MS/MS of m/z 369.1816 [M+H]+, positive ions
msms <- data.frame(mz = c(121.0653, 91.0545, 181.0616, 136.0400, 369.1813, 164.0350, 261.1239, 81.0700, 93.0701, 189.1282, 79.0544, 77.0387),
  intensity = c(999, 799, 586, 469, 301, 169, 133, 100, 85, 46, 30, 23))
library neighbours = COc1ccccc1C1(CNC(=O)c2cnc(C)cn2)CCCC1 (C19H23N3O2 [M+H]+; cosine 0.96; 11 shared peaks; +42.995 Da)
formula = C21H24N2O4
fragments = 181.0616 C8H9N2O3+; 121.0653 C8H9O+; 91.0545 C7H7+
diagnostic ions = 77.0387 = phenyl
groups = ester; amide; methoxy; benzene ring; pyridine
smiles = COC(=O)c1ccc(C(=O)NCC2(c3ccccc3OC)CCCC2)nc1
instrument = Bruker timsTOF Pro 2
collision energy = stepped 20/40/60 eV
ccs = 191.2
